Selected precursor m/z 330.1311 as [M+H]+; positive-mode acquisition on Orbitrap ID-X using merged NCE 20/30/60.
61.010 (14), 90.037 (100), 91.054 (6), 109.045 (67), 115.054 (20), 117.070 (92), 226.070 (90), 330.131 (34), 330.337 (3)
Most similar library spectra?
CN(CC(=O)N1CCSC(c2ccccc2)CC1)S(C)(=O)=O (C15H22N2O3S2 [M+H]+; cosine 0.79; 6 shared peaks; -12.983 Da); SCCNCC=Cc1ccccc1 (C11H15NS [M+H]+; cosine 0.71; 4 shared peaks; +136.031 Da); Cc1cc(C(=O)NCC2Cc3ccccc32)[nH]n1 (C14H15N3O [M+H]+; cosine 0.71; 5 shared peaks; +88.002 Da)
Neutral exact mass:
329.1250
Formulas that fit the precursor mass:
C10H20FN3O8 (+1.2 ppm), C14H23N3O2S2 (+2.0 ppm), C13H25ClFNO3S (+3.2 ppm), C19H20FNOS (-3.5 ppm), C13H20ClN5O3 (-5.0 ppm); 29 CHNOPSFCl formulas within 5 ppm
What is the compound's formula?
C19H20FNOS
Formula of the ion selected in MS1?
C19H21FNOS+
Best-matching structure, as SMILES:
O=C(Cc1ccc(F)cc1)N1CCSC(c2ccccc2)CC1
